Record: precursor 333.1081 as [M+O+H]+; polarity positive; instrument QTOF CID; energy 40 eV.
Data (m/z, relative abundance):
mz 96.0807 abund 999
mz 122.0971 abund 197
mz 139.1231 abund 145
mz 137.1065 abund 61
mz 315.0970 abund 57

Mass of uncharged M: 316.1057. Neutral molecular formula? C14H18F2N2O2S. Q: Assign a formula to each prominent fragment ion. 139.1231 C8H15N2+, 137.1065 C8H13N2+, 96.0807 C6H10N+. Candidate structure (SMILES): O=S(=O)(NC1CCN2CCCCC12)c1ccc(F)cc1F. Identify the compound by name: 2,4-difluoro-N-(octahydroindolizin-1-yl)benzene-1-sulfonamide.
